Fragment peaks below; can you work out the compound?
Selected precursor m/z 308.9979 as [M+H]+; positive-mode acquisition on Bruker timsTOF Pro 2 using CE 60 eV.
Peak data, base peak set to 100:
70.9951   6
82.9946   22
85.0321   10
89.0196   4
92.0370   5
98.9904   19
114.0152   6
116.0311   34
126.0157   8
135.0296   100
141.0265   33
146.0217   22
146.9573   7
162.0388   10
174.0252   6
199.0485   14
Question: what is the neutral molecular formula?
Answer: C10H7F3N2O2S2
Question: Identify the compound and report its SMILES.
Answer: O=S(=O)(Nc1cc(C(F)(F)F)ccn1)c1cccs1
